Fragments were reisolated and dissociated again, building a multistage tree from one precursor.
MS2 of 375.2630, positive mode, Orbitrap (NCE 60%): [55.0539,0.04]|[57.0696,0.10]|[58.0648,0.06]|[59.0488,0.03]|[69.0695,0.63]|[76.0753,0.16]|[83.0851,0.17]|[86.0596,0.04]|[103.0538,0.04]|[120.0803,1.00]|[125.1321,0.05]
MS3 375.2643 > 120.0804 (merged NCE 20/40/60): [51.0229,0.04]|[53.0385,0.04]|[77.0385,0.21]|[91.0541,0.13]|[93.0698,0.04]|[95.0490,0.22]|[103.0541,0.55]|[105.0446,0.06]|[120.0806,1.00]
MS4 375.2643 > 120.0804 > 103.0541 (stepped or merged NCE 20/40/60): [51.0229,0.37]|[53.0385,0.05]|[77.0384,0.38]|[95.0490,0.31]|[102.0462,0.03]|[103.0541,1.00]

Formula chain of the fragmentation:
C22H35N2O3+ -(C14H25NO3)-> C8H10N+ -(H3N)-> C8H7+
- Note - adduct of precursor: [M+H]+
- Identify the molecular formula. C22H34N2O3
- What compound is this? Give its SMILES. CC(CO)NC(=O)C(Cc1ccccc1)NC(=O)C1CCC(C(C)C)CC1
